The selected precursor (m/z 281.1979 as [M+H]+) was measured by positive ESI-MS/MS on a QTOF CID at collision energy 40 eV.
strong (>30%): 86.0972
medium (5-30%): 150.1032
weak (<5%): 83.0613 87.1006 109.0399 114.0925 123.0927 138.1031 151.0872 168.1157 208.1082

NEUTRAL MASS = 280.1899
PRECURSOR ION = C14H25N4O2+
FRAGMENTS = 151.0872 C8H11N2O+; 150.1032 C8H12N3+; 114.0925 C6H12NO+; 86.0972 C5H12N+
FORMULA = C14H24N4O2
RDBE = 5
GROUPS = amide; tertiary amine; imidazole
SMILES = CCN(CC)CC(=O)NC1CCOC1c1nccn1C
